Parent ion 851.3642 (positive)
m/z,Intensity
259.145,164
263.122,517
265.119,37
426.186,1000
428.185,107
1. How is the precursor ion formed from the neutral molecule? [2M+H]+
2. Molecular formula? C23H27N3O3S
3. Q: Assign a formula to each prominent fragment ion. 263.122 C14H19N2OS+; 259.145 C15H19N2O2+
4. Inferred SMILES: CSc1cccc(NC(=O)CN2CCCCC2C(=O)Nc2ccc3c(c2)CCO3)c1
5. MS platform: Bruker timsTOF Pro 2
6. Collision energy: 40 eV
7. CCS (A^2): 286.4
